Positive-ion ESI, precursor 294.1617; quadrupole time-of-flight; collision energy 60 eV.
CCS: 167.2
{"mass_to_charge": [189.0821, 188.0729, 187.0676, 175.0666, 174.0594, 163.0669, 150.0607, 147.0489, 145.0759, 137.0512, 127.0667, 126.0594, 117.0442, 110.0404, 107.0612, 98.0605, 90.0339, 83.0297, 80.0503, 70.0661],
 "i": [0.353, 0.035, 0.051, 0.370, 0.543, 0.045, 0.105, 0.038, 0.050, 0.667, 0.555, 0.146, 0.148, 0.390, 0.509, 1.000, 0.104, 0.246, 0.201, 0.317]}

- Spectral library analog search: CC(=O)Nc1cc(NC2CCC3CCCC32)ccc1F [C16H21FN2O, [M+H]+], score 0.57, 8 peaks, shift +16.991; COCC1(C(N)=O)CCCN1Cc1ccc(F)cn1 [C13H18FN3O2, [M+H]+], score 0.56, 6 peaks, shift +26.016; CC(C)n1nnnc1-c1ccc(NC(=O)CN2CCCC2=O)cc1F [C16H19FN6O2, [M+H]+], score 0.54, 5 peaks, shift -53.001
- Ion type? [M+H]+
- Based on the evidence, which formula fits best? C15H20FN3O2
- Connectivity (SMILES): CC(C)Nc1cccc(F)c1NC(=O)C1CCCC(=O)N1
